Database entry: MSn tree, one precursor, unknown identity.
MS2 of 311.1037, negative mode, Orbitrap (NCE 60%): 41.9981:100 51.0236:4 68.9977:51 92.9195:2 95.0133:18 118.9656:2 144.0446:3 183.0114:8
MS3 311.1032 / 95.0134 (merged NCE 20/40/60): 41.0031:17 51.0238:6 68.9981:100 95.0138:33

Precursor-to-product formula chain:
C17H15N2O4-, minus C12H12N2O2 gives C5H3O2-
What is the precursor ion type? [M-H]-
Suggest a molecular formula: C17H16N2O4
Structural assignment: COc1ccc2[nH]cc(CCNC(=O)c3cc(=O)cco3)c2c1
Q: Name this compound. Piromelatine
